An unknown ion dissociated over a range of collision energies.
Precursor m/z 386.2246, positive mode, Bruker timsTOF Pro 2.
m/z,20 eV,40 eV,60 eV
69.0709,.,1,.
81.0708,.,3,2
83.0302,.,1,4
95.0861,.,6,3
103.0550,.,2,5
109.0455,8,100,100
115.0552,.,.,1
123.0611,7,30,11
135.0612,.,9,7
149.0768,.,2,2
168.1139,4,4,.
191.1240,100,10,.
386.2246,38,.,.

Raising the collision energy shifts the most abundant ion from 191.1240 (C13H16F+) to 109.0455 (C7H6F+).
adduct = [M+H]+
fragments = 191.1240 C13H16F+, 123.0611 C8H8F+, 109.0455 C7H6F+
formula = C22H28FN3O2
smiles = O=C(N1CCOC(Cn2cccn2)C1)C1(Cc2cccc(F)c2)CCCCC1
